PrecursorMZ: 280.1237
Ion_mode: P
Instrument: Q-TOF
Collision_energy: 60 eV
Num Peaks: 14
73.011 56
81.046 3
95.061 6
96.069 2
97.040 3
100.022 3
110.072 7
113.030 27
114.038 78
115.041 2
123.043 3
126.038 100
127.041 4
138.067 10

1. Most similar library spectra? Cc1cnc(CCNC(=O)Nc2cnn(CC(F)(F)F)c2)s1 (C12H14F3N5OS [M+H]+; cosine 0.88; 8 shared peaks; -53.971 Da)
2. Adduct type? [M+H]+
3. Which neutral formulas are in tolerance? C12H17N5OS (+3.7 ppm), C6H17ClF3N7 (-7.8 ppm), C11H21NO5S (+8.5 ppm), C13H18N3O2P (+9.9 ppm); 22 CHNOPSFCl formulas within 10 ppm
4. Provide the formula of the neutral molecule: C12H17N5OS
5. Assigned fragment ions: 126.038 C6H8NS+, 114.038 C5H8NS+, 113.030 C5H7NS+
6. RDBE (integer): 7
7. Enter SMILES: Cc1cnc(CCNC(=O)Nc2cn(C)nc2C)s1
